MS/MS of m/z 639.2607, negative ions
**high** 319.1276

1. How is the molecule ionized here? [2M-H]-
2. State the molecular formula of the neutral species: C17H18F2N2O2
3. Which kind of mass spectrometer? Bruker timsTOF Pro 2
4. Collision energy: 20 eV
5. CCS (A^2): 236.8
